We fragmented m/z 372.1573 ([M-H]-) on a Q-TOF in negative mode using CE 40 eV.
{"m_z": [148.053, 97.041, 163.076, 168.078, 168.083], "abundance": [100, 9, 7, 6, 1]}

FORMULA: C19H23N3O5
FRAGMENTS: 168.078 C7H10N3O2-; 163.076 C10H11O2-; 148.053 C7H6N3O-; 97.041 C4H5N2O-
NAME: 2-[2-methoxy-4-(prop-1-en-1-yl)phenoxy]-N-methyl-N-{[(5-methyl-1,2-oxazol-3-yl)carbamoyl]methyl}acetamide
SMILES: CC=Cc1ccc(OCC(=O)N(C)CC(=O)Nc2cc(C)on2)c(OC)c1
